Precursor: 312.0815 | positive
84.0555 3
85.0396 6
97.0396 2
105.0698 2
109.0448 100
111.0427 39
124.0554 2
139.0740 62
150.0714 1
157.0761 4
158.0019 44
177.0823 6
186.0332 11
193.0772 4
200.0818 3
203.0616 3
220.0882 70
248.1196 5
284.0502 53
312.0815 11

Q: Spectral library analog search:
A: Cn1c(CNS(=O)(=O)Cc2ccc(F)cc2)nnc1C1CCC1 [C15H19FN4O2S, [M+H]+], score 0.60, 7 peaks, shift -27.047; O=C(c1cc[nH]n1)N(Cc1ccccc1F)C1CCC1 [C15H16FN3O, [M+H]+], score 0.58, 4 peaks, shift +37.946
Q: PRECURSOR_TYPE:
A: [M+H]+
Q: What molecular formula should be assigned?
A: C13H14FN3O3S
Q: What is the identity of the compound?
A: N-(2-ethoxypyrimidin-5-yl)-1-(2-fluorophenyl)methanesulfonamide
Q: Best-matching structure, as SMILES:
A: CCOc1ncc(NS(=O)(=O)Cc2ccccc2F)cn1
Q: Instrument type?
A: Orbitrap ID-X
Q: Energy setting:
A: NCE 30
